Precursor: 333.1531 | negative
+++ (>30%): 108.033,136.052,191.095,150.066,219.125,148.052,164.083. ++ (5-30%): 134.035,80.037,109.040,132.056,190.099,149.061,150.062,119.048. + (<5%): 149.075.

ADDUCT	[M-H]-
CANDIDATE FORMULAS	C17H20F2N4O (-0.4 ppm), C14H26F4O2S (+4.2 ppm), C15H25F2N2O2P (-5.4 ppm), C17H23FN4S (-7.1 ppm), C10H23N8O3P (-8.1 ppm); 40 CHNOPSFCl formulas within 10 ppm
FORMULA	C17H20F2N4O
SMILES	c1(C(C)N2CCN(C(=O)c3cn[nH]c3C)CC2)ccc(F)cc1F
NAME	1-[1-(2,4-difluorophenyl)ethyl]-4-(5-methyl-1H-pyrazole-4-carbonyl)piperazine
INSTRUMENT	Bruker timsTOF Pro 2
COLLISION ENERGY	60 eV
CCS	187.7
